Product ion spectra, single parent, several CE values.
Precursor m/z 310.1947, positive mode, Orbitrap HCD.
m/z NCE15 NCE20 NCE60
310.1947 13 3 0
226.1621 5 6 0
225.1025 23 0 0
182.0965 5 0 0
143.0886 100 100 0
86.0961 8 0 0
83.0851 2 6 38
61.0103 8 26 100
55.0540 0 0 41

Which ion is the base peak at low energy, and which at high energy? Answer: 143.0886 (C8H15S+) and 61.0103 (C2H5S+), respectively.
- PRECURSOR_TYPE: [M+H]+
- Which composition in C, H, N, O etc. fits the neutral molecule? C16H27N3OS
- Proposed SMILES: C1CCCCC1SCCNC1(c2noc(C)n2)CCCC1
